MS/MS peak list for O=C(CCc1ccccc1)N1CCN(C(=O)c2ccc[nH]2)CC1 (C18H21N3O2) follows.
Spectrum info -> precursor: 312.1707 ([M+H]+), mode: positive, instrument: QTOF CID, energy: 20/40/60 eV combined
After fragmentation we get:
m/z       int
===================
77.039    50
79.054    69
87.092    911
91.054    136
94.029    392
103.054   47
105.070   536
113.071   55
180.114   238
219.150   1000
245.129   110
312.171   84
CCS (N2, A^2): 163.5
